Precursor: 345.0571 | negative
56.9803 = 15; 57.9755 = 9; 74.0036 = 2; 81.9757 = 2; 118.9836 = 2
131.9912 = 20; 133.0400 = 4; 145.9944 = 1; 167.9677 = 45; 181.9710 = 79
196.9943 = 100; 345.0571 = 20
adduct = [M-H]-
formula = C16H15ClN4OS
fragments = 196.9943 C8H6ClN2S-; 181.9710 C7H3ClN2S-; 167.9677 C7H3ClNS-; 133.0400 C7H5N2O-; 131.9912 C7H2NS-
smiles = CN(CC(=O)NCc1ccncc1)c1nc2c(Cl)cccc2s1
instrument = Orbitrap ID-X, MSn scans merged into one pseudo-MS2
collision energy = merged NCE 20/30/40/60
